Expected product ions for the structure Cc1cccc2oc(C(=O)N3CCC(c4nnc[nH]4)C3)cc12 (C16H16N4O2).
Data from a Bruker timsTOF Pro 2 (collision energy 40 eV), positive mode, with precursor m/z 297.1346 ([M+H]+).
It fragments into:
159.0450, 100.0% "C10H7O2+";
103.0551, 20.1% "C8H7+";
122.0724, 6.9% "C6H8N3+"
CCS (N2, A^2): 171.0
